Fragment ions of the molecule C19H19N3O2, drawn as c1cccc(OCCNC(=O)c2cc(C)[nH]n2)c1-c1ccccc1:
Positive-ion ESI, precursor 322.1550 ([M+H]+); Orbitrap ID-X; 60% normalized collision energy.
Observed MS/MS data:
45.0333 7
53.0384 5
108.0554 100
109.0395 40
109.0759 3
127.0501 40
152.0818 12
